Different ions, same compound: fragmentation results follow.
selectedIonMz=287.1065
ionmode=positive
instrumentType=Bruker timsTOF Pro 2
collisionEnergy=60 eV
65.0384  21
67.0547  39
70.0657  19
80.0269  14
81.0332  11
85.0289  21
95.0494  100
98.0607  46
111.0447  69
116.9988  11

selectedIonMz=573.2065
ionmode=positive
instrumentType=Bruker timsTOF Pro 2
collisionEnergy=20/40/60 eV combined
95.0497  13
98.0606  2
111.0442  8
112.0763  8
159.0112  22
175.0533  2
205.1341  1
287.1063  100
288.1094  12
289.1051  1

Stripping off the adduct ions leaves 286.0992 from 287.1065 as [M+H]+, 286.0996 from 573.2065 as [2M+H]+.
- Which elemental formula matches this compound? C12H18N2O4S
- What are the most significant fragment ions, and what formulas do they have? from the [2M+H]+ precursor, 287.1063 C12H19N2O4S+; 159.0112 C6H7O3S+; 112.0763 C6H10NO+; 95.0497 C6H7O+
- Putative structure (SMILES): C1(C)(CNS(=O)(=O)c2cc(C)oc2C)CCC(=O)N1
